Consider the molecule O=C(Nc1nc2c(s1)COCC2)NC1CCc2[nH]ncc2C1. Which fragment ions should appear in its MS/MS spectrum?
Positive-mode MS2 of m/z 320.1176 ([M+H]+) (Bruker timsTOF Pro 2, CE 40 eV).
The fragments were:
* 121.078 = 5
* 127.033 = 100
* 151.078 = 2
* 157.044 = 83
* 164.083 = 8
* 183.024 = 3
